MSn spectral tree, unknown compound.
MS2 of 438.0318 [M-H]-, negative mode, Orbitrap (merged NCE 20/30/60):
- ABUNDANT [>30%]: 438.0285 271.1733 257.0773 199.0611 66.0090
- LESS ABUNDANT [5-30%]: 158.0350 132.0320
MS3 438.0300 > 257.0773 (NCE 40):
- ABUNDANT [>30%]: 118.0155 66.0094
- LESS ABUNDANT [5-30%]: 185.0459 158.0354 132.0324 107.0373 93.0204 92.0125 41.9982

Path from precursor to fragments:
C18H13BrN7O2- -(C7H4BrN)-> C11H9N6O2-
Q: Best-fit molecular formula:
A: C18H14BrN7O2
Q: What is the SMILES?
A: COc1ccccc1Nc1nc2nonc2nc1NN=Cc1ccc(Br)cc1
